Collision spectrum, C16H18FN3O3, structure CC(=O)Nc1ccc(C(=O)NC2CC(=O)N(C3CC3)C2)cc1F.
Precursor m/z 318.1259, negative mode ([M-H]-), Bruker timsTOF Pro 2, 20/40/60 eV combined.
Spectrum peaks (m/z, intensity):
over 30%: 318.1257,298.1193
5 to 30%: 132.0452,175.0513,195.0571,157.0408
up to 5%: 152.0514
